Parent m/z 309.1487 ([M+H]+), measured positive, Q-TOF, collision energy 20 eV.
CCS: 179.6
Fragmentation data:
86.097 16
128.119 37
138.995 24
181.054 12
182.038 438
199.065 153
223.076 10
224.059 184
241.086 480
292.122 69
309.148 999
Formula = C15H21ClN4O
Name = N-[2-({amino[(1-cyclopropylethyl)amino]methylidene}amino)ethyl]-4-chlorobenzamide
Smiles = CC(NC(N)=NCCNC(=O)c1ccc(Cl)cc1)C1CC1
